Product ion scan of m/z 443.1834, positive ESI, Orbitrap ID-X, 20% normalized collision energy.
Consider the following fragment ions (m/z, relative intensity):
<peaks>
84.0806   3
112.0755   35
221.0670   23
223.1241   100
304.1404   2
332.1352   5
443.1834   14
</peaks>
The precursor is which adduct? [M+H]+. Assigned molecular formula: C21H23FN6O4. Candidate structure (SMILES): Cn1c(=O)[nH]c(=O)c2[nH]c(CCC(=O)N3CCC(C(=O)Nc4cccc(F)c4)CC3)nc21.
